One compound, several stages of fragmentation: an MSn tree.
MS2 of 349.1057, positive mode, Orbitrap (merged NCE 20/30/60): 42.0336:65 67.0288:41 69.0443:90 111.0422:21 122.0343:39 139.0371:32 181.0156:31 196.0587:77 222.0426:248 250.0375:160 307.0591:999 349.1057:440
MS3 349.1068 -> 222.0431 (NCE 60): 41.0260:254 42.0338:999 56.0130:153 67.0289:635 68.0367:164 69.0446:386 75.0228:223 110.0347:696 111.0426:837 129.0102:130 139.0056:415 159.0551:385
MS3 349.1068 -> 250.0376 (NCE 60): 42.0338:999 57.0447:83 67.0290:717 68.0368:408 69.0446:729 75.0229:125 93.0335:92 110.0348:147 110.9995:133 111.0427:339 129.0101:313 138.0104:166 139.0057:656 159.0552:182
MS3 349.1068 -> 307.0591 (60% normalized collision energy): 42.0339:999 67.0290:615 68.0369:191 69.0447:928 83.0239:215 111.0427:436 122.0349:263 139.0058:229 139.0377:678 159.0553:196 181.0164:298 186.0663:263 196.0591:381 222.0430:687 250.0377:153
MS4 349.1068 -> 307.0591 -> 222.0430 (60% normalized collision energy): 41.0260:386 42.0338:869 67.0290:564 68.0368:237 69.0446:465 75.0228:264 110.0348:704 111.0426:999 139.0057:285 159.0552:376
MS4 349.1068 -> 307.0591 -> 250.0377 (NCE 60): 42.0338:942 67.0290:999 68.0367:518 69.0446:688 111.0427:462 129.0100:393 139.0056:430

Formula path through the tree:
C16H18ClN4O3+ -(C3H6)-> C13H12ClN4O3+
1. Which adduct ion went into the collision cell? [M+H]+
2. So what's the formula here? C16H17ClN4O3
3. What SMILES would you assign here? CC(C)n1c(Oc2ccccc2Cl)nc2c1c(=O)n(C)c(=O)n2C
